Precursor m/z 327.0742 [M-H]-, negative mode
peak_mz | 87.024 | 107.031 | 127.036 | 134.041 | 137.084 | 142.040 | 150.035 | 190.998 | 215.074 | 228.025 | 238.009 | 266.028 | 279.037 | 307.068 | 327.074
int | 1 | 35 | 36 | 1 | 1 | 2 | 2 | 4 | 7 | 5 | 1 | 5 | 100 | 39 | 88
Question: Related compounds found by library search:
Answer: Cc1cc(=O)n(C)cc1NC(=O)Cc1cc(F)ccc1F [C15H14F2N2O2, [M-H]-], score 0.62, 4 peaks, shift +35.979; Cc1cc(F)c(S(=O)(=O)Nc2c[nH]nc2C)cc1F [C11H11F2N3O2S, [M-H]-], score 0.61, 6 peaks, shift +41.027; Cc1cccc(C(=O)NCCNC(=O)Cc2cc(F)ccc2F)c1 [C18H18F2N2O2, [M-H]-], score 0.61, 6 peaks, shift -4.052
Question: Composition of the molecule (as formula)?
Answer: C13H14F2N4O2S
Question: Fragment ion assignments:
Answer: 307.068 C13H12FN4O2S-, 279.037 C11H8FN4O2S-, 266.028 C10H7FN4O2S-, 127.036 C7H5F2-, 107.031 C7H4F-
Question: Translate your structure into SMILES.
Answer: Cc1cc(S(=O)(=O)Nc2nc3n(n2)CCCC3)c(F)cc1F
Question: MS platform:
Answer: Bruker timsTOF Pro 2
Question: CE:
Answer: 20/40/60 eV combined
Question: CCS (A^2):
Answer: 253.7
